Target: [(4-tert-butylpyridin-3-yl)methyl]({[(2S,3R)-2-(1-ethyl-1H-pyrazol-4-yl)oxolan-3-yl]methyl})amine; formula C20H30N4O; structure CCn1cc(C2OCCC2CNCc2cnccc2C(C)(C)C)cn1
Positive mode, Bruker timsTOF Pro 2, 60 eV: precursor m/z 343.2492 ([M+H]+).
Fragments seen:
94.065 (23), 106.065 (55), 107.073 (40), 121.088 (24), 132.081 (100), 133.088 (58), 134.096 (53), 148.112 (67)
